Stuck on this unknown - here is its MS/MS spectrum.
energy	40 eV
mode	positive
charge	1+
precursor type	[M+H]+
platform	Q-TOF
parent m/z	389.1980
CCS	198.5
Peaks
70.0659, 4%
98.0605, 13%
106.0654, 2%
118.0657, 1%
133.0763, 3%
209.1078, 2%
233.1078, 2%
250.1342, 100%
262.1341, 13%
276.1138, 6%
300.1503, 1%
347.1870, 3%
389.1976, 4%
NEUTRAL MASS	388.1899
PRECURSOR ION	C23H25N4O2+
FRAGMENTS	262.1341 C17H16N3+, 250.1342 C16H16N3+, 98.0605 C5H8NO+
FORMULA	C23H24N4O2
GROUPS	amide; benzene ring; pyrrolidine; pyrazole
NAME	1-acetyl-N-[3-(3-methylphenyl)-1-phenyl-1H-pyrazol-5-yl]pyrrolidine-3-carboxamide
SMILES	O=C(C)N1CCC(C(=O)Nc2cc(-c3cccc(C)c3)nn2-c2ccccc2)C1
